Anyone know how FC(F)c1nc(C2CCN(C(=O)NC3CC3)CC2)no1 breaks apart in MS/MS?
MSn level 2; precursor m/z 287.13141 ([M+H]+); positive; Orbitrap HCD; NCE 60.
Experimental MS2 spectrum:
- > 30 %: 65.03827	67.05389	80.04914	82.06478	92.04911	110.05967
- 5–30 %: 53.03837	55.05400	56.01286	67.04134	81.04438	109.07570
